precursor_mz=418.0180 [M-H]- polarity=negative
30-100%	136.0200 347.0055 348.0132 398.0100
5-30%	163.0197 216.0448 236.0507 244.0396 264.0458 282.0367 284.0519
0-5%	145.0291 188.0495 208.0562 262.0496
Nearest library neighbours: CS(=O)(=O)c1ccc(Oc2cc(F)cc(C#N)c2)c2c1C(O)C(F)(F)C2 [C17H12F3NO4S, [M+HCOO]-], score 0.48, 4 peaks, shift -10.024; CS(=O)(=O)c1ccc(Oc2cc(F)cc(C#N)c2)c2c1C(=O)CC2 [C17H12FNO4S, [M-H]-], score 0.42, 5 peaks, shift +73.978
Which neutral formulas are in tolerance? C17H10F5NO4S (+0.5 ppm), C14H5F3N9O2P (-0.8 ppm), C19H12Cl2FN3O3 (+3.1 ppm); 128 CHNOPSFCl formulas within 5 ppm
Elemental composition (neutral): C17H10F5NO4S
Which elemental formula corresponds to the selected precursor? C17H9F5NO4S-
Can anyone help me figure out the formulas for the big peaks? 398.0100 C17H8F4NO4S-; 163.0197 C9H4FO2-; 136.0200 C7H3FNO-
Loss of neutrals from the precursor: FH (hydrogen fluoride) to 398.0100
Predicted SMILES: N#Cc1cc(F)cc(Oc2ccc(S(=O)(=O)C(F)F)c3c2CC(F)(F)C3O)c1
Q: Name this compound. (Rac)-PT2399
Instrument: Orbitrap ID-X, MSn scans merged into one pseudo-MS2
Collision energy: stepped or merged NCE 15/20/40/60
